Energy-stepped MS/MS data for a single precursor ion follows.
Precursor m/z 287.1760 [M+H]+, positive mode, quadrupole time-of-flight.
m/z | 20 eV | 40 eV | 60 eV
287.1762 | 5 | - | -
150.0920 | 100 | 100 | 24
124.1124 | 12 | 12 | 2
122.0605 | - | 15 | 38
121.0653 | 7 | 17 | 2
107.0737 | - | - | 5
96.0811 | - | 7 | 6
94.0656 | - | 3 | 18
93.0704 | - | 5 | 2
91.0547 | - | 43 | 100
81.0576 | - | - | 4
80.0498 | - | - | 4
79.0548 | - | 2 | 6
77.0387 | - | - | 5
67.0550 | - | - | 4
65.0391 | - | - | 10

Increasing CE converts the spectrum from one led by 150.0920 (C9H12NO+) to one led by 91.0547 (C7H7+).
Peak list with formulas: 150.0920 C9H12NO+, 124.1124 C8H14N+, 122.0605 C7H8NO+, 121.0653 C8H9O+, 94.0656 C6H8N+, 91.0547 C7H7+, 65.0391 C5H5+. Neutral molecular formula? C17H22N2O2. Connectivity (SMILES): n1(CC)c(C)cc(C(=O)NCc2ccccc2OC)c1C.
